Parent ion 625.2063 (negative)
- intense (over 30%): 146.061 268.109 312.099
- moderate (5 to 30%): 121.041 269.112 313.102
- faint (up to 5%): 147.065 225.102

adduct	[2M-H]-
formula	C16H15N3O4
fragments	312.099 C16H14N3O4-, 268.109 C15H14N3O2-, 146.061 C9H8NO-, 121.041 C6H5N2O-
smiles	NC(=O)C(Cc1ccccc1)NC(=O)c1cccc(C(=O)O)n1
instrument	Bruker timsTOF Pro 2
collision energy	stepped 20/40/60 eV
ccs	238.0
